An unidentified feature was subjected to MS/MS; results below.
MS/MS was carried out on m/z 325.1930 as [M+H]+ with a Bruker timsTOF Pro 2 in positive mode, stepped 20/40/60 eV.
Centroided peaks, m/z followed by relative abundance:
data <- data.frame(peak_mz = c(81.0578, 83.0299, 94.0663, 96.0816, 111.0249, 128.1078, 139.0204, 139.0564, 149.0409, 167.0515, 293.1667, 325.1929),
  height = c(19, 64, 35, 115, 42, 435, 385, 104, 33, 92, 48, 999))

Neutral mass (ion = [M+H]+): 325.1930 - 1.0073 = 324.1857 Da.
10 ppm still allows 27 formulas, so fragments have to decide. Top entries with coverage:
C14H26F2N2O4 -1.0 ppm, 95%
C17H25FN2O3 +2.5 ppm, 100%
C17H28N2O2S -4.4 ppm, 95%
The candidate C17H25FN2O3 wins on explained fragment intensity; error +2.5 ppm, RDBE 6.
Subformula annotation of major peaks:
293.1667 C16H22FN2O2+, loss of methanol (CH4O)
167.0515 C9H8FO2+, loss of C8H18N2O
149.0409 C9H6FO+, loss of C8H20N2O2
139.0564 C8H8FO+, loss of C9H18N2O2
139.0204 C7H4FO2+, loss of C10H22N2O
128.1078 C7H14NO+, loss of C10H12FNO2
111.0249 C6H4FO+, loss of C11H22N2O2
96.0816 C6H10N+, loss of C11H16FNO3
83.0299 C5H4F+, loss of C12H22N2O3
Cleavage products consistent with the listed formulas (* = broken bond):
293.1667 *C1CC(CN(C)C(=O)c2cccc(F)c2OCC)N(C)C1
167.0515 *C(=O)c1cccc(F)c1OCC
139.0564 *c1cccc(F)c1OCC
139.0204 *Oc1c(F)cccc1C(*)=O
Our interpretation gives 2-ethoxy-3-fluoro-N-{[(2S,4S)-4-methoxy-1-methylpyrrolidin-2-yl]methyl}-N-methylbenzamide (C17H25FN2O3): C1(CN(C)C(=O)c2cccc(F)c2OCC)CC(OC)CN1C
